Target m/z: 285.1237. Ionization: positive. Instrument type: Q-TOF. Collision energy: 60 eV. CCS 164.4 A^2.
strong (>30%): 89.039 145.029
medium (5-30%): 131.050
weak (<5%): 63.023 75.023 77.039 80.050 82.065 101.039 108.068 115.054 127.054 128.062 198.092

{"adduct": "[M+H-CH3OH]+", "neutral_mass": "316.1423", "candidate_formulas": "C17H26ClFS (-0.4 ppm), C17H20N2O4 (+1.0 ppm), C14H24N2O4S (-9.6 ppm); 46 CHNOPSFCl formulas within 10 ppm", "formula": "C17H20N2O4", "smiles": "O=C(c1cc2ccccc2o1)N1CCCC1(COC)C(=O)NC"}
